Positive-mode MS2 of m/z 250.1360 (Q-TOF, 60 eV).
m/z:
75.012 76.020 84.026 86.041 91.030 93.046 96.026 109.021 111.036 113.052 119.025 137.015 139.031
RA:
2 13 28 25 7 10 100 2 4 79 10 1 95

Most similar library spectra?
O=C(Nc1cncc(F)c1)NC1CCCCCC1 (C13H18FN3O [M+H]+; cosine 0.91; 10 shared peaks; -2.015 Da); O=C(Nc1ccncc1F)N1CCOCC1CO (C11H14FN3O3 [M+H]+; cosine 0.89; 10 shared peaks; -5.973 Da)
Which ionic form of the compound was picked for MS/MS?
[M+H]+
Possible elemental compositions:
C10H17F2N3O2 (-0.6 ppm), C12H21ClFNO (-3.4 ppm), C13H16FN3O (+3.9 ppm), C8H16F5N3 (+9.2 ppm); 9 CHNOPSFCl formulas within 10 ppm
Molecular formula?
C13H16FN3O
Degree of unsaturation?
7
Groups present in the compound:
urea; pyridine; aryl fluoride
Propose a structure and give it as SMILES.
O=C(Nc1cncc(F)c1)N1CCC12CCCC2
Identity:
N-(5-fluoropyridin-3-yl)-1-azaspiro[3.4]octane-1-carboxamide
